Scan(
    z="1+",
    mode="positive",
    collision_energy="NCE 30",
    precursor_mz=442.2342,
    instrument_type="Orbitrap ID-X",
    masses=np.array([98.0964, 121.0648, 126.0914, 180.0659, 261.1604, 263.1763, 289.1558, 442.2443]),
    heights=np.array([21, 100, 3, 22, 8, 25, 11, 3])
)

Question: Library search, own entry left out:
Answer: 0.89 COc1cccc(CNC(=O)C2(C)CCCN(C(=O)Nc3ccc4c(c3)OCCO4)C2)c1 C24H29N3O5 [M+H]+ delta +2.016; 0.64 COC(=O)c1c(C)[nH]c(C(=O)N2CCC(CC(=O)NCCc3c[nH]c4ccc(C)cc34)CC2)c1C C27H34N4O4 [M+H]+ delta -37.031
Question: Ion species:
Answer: [M+H]+
Question: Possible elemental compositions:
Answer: C24H31N3O5 (+1.3 ppm), C14H29F2N9O5 (+2.2 ppm), C22H28FN7O2 (-4.4 ppm); 49 CHNOPSFCl formulas within 5 ppm
Question: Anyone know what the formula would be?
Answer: C24H31N3O5
Question: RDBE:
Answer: 11
Question: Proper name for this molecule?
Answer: N1-(3,5-DIMETHOXYPHENYL)-N3-[(3-METHOXYPHENYL)METHYL]-3-METHYLPIPERIDINE-1,3-DICARBOXAMIDE
Question: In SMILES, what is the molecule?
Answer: COc1cccc(CNC(=O)C2(C)CCCN(C(=O)Nc3cc(OC)cc(OC)c3)C2)c1
